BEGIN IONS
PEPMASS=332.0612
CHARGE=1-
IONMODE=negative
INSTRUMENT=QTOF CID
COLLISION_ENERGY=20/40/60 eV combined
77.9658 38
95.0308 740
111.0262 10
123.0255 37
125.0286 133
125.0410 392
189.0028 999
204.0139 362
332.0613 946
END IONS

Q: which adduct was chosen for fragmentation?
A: [M-H]-
Q: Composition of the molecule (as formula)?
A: C13H16FNO6S
Q: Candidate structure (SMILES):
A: COc1ccc(F)cc1S(=O)(=O)NC(C(=O)O)C1CCOC1
Q: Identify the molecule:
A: 2-(5-fluoro-2-methoxybenzenesulfonamido)-2-(oxolan-3-yl)acetic acid
